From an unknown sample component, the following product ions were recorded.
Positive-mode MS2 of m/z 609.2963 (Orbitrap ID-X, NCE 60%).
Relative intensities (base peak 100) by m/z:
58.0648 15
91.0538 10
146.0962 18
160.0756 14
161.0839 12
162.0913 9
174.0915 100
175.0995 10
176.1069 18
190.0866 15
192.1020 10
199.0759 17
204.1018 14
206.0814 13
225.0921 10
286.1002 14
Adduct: [M+H]+. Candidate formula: C37H40N2O6. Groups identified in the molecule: phenol; methoxy; tertiary amine; benzene ring. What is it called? Berbamine. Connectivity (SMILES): COc1cc2c3cc1Oc1c(OC)c(OC)cc4c1C(Cc1ccc(O)c(c1)Oc1ccc(cc1)CC3N(C)CC2)N(C)CC4. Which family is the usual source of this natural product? Berberidaceae.
